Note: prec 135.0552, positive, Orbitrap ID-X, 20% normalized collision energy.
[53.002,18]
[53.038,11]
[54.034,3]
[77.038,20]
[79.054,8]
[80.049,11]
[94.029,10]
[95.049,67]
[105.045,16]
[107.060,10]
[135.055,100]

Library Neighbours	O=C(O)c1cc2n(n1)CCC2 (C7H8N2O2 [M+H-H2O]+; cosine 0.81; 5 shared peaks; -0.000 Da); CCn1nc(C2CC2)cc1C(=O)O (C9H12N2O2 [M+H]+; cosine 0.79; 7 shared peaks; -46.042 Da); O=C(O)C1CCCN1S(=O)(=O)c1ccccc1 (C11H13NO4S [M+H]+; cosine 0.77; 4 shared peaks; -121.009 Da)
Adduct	[M+H-H2O]+
Candidate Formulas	C7H8N2O2 (-0.6 ppm)
Formula	C7H8N2O2
Fragments	107.060 C6H7N2+, 105.045 C6H5N2+
Neutral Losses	CO (carbon monoxide) to 107.060, CH2O (formaldehyde) to 105.045
Rdbe	5
Smiles	O=C(O)c1cc(C2CC2)[nH]n1
